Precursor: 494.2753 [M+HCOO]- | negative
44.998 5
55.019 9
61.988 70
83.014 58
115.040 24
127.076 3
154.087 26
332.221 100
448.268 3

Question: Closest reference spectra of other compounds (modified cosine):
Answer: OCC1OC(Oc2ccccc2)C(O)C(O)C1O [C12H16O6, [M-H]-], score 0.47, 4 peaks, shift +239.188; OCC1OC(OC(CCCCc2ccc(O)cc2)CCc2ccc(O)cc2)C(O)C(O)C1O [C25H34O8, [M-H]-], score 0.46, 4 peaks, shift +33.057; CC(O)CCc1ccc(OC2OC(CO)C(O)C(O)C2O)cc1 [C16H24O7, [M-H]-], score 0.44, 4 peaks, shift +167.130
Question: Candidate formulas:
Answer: C19H40N5O5P (+0.9 ppm), C25H39NO6 (-1.4 ppm), C20H39F4NO5 (+1.5 ppm), C21H40F5NOS (+4.5 ppm), C21H35N7O4 (+4.6 ppm); 25 CHNOPSFCl formulas within 5 ppm
Question: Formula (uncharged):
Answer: C25H39NO6
Question: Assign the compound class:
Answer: Isoindoles and derivatives / Isoindolines
Question: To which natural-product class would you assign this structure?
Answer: Alkaloids > Pseudoalkaloids
Question: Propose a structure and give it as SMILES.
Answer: COC(=O)C=CC(O)C(O)CCC(C)=CC1C=C(C)C(C)C2C(CC(C)C)NC(=O)C12O
Question: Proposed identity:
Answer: Amiaspochalasin I
Question: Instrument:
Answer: Orbitrap ID-X
Question: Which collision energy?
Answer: merged NCE 15/20/60
